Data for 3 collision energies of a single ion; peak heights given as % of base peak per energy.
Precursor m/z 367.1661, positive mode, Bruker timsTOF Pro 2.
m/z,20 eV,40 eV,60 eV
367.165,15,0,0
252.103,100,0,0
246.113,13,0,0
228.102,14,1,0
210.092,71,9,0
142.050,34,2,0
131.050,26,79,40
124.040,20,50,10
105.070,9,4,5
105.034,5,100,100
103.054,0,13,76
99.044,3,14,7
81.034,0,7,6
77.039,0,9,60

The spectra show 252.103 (C16H14NO2+) as the strongest signal at low energy, with 105.034 (C7H5O+) taking its place at high energy.
Q: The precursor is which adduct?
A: [M+H]+
Q: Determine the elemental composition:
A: C21H22N2O4
Q: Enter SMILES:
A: C(=O)(NC(CC(=O)NCC1(C(=O)O)CC1)c1ccccc1)c1ccccc1
